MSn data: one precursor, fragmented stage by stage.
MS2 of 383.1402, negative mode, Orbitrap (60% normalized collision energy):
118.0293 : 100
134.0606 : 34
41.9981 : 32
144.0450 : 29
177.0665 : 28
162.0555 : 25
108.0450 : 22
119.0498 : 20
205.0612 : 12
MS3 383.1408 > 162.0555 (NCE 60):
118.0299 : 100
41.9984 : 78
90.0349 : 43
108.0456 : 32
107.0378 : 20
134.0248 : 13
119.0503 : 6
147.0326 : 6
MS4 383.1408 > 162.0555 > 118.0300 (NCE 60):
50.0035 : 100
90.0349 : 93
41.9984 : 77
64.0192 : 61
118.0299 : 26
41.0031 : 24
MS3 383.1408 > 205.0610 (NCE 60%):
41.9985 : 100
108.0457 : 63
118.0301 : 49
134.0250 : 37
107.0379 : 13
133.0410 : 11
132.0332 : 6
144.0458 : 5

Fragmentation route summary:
C21H20FN2O4- -(C12H12FNO2)-> C9H8NO2- -(C2H4O)-> C7H4NO-
C21H20FN2O4- -(C11H11FO)-> C10H9N2O3-
Q: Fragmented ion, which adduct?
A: [M-H]-
Q: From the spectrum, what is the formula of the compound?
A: C21H21FN2O4
Q: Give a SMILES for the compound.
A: c1(F)ccc(C2(NC(=O)c3cccc4c3OC(C)C(=O)N4)CCOCC2)cc1
